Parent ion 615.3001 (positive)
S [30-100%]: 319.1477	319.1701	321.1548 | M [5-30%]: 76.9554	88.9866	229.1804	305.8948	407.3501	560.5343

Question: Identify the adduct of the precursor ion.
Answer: [2M+Na]+
Question: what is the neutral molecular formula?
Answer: C15H24N2O2S
Question: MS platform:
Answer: Bruker timsTOF Pro 2
Question: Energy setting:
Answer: 40 eV
Question: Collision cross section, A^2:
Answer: 242.0
